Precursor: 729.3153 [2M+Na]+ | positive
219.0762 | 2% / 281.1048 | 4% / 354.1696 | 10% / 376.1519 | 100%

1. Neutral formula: C21H23NO4
2. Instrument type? Bruker timsTOF Pro 2
3. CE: 60 eV
4. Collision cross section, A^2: 249.0
